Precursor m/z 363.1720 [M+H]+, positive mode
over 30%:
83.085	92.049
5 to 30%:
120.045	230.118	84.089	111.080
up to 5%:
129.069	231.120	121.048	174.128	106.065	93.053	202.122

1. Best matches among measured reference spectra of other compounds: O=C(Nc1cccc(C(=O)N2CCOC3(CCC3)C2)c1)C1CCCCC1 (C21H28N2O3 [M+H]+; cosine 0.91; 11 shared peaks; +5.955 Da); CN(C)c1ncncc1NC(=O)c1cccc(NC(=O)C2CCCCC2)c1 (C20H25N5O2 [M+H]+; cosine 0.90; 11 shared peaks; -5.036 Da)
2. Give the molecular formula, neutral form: C19H23FN2O4
3. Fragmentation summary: 120.045 C7H6NO+; 92.049 C6H6N+; 83.085 C6H11+
4. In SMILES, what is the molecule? O=C(Nc1cccc(C(=O)N2CCC(F)(C(=O)O)C2)c1)C1CCCCC1
5. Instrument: Bruker timsTOF Pro 2
6. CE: 60 eV
7. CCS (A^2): 195.2
